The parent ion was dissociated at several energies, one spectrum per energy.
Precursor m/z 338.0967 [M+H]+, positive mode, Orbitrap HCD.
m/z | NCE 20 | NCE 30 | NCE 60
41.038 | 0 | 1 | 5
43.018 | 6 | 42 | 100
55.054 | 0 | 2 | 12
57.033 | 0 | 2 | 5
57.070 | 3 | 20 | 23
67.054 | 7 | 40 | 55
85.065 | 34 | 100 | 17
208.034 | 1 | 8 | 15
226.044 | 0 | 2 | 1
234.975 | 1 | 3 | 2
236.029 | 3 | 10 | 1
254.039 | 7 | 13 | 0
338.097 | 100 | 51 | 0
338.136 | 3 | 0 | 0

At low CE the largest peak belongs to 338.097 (C15H17FN3O3S+); by high CE, 43.018 (C2H3O+) is largest.
fragments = 254.039 C10H9FN3O2S+, 236.029 C10H7FN3OS+, 208.034 C9H7FN3S+, 85.065 C5H9O+, 67.054 C5H7+, 57.070 C4H9+, 55.054 C4H7+, 43.018 C2H3O+
formula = C15H16FN3O3S
smiles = O=C(O)CSc1nnc(-c2ccc(F)cc2)n1CC1CCCO1
